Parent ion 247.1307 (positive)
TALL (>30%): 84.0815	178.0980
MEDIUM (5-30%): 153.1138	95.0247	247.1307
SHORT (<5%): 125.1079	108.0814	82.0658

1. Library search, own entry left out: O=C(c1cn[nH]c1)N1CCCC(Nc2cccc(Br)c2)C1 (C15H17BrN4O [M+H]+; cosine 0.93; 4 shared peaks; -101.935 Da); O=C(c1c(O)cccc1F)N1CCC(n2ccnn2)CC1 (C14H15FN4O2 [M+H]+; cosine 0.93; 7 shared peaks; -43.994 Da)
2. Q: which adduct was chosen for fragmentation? [M+H]+
3. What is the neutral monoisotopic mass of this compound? 246.1229
4. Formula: C11H14N6O
5. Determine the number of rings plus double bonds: 8
6. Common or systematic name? 1-(1H-pyrazole-4-carbonyl)-3-(1H-1,2,3-triazol-1-yl)piperidine
7. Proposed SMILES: O=C(c1cn[nH]c1)N1CCCC(n2ccnn2)C1
8. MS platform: Bruker timsTOF Pro 2
9. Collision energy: 20 eV
10. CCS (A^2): 153.5
